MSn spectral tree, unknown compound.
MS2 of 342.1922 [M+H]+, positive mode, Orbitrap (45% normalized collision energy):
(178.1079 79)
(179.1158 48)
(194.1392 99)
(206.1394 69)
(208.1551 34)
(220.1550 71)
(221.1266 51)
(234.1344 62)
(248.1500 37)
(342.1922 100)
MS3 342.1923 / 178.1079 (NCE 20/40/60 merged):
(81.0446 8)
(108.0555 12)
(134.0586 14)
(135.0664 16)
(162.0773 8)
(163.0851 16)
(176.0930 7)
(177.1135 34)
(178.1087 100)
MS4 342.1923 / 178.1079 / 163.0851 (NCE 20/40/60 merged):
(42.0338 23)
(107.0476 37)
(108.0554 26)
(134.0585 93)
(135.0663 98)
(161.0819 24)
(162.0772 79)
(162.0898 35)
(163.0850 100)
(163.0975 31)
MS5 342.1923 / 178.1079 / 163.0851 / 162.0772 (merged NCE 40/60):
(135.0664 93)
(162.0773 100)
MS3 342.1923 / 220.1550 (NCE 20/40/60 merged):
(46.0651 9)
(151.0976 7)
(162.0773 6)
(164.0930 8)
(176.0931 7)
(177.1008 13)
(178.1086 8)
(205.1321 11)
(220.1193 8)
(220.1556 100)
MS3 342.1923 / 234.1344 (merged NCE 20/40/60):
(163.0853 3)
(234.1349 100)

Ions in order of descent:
C18H24N5O2+, minus C10H12O2 gives C8H12N5+, minus CH3 gives C7H9N5+, minus H gives C7H8N5+
C18H24N5O2+, minus C7H6O2 gives C11H18N5+
C18H24N5O2+, minus C7H8O gives C11H16N5O+
{"formula": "C18H23N5O2", "smiles": "CN(C)c1nc(N2CCCC2)ncc1NC(=O)COc1ccccc1"}
